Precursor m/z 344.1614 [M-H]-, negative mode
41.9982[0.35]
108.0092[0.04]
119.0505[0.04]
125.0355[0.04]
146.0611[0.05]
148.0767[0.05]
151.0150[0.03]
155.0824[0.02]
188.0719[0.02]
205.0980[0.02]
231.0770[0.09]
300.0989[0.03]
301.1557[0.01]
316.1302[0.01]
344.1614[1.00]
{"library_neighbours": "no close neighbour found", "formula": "C18H23N3O4", "fragments": "231.0770 C12H11N2O3-, 148.0767 C9H10NO-, 146.0611 C9H8NO-, 125.0355 C5H5N2O2-, 41.9982 CNO-", "rdbe": "9", "smiles": "CCC1(CC)NC(=O)N(CC(=O)N2CCc3ccc(O)cc3C2)C1=O", "instrument": "Orbitrap ID-X", "collision_energy": "stepped or merged NCE 20/30/45/60"}
